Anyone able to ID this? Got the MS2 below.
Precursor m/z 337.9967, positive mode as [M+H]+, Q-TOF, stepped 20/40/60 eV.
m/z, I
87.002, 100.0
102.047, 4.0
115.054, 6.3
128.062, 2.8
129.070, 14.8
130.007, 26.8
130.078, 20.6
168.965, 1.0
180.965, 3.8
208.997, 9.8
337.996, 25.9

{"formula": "C13H12BrN3OS", "smiles": "O=C(NC1(c2cccc(Br)c2)CCC1)c1cnns1", "name": "N-[1-(3-bromophenyl)cyclobutyl]-1,2,3-thiadiazole-5-carboxamide"}
